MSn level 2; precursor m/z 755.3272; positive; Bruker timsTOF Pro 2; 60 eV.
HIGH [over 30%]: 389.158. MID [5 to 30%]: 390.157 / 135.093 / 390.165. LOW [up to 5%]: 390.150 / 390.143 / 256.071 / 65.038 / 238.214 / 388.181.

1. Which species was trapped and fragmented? [2M+Na]+
2. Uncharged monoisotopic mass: 366.1692
3. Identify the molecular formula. C20H22N4O3
4. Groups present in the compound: amide, imide, benzene ring, pyridine
5. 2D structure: Cc1ccc2c(c1)C(=O)N(C(C)C(=O)NCc1cccnc1N(C)C)C2=O
